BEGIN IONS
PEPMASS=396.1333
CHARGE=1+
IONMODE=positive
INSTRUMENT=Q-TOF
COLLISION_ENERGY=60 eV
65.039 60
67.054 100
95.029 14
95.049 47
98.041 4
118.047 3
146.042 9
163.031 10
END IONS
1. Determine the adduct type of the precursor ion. [M+H]+
2. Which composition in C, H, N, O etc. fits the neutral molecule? C19H17F4N3O2
3. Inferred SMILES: CC(C)C#CC(=O)N1CCC(c2nc(-c3cccc(F)c3)no2)(C(F)(F)F)C1
